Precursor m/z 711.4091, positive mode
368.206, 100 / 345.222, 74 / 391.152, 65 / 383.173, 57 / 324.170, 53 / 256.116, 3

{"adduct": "[2M+Na]+", "neutral_mass": "344.2100", "formula": "C20H28N2O3", "precursor_ion": "C40H56N4NaO6+", "rdbe": "8", "instrument": "Bruker timsTOF Pro 2", "collision_energy": "40 eV", "ccs": "251.0"}
